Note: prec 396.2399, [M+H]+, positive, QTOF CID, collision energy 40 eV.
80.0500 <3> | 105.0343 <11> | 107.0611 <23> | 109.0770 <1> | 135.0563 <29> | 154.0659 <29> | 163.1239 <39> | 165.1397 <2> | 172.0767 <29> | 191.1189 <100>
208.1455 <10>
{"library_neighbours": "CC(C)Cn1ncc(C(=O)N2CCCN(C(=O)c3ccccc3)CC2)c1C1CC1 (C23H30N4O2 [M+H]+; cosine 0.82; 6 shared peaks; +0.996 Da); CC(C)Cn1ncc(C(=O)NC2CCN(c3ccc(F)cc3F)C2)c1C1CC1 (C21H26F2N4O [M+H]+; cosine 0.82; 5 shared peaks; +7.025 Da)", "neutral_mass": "395.2321", "candidate_formulas": "C17H32F3N5S (-1.1 ppm), C22H29N5O2 (+1.3 ppm), C15H34N5O5P (+7.3 ppm), C20H39Cl2NO2 (-8.0 ppm); 35 CHNOPSFCl formulas within 10 ppm", "formula": "C22H29N5O2", "fragments": "208.1455 C11H18N3O+; 191.1189 C11H15N2O+; 172.0767 C11H10NO+; 163.1239 C10H15N2+; 154.0659 C11H8N+; 135.0563 C7H7N2O+; 107.0611 C6H7N2+; 105.0343 C7H5O+", "groups": "amide, aniline nitrogen, benzene ring, pyrrolidine, pyrazole", "smiles": "CC(C)Cn1ncc(C(=O)NC2CCN(c3ccccc3C(N)=O)C2)c1C1CC1"}
